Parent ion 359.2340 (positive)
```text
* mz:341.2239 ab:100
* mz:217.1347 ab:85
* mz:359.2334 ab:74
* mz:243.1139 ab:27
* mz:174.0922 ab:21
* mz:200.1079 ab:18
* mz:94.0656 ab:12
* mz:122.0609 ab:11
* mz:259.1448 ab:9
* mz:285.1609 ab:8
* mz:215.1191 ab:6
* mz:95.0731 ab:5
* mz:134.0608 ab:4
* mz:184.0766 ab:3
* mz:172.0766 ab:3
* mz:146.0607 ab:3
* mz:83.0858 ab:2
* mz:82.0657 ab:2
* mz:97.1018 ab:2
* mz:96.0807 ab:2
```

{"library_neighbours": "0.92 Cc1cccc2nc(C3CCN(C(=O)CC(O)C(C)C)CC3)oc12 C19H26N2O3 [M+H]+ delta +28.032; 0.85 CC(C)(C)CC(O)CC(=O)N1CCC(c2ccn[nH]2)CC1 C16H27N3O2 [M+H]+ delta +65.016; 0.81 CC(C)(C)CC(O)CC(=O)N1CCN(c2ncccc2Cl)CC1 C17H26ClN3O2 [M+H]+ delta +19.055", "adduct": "[M+H]+", "formula": "C21H30N2O3", "smiles": "Cc1cccc2nc(C3CCN(C(=O)CC(O)CC(C)(C)C)CC3)oc12", "name": "3-hydroxy-5,5-dimethyl-1-[4-(7-methyl-1,3-benzoxazol-2-yl)piperidin-1-yl]hexan-1-one", "instrument": "Bruker timsTOF Pro 2", "collision_energy": "20/40/60 eV combined"}
